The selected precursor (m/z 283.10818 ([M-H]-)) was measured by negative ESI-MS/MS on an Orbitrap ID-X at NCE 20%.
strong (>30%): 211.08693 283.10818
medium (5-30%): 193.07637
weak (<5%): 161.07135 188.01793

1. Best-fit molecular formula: C16H16N2O3
2. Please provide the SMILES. c1ccc(NC(=O)c2ccccc2)c(NC(=O)COC)c1
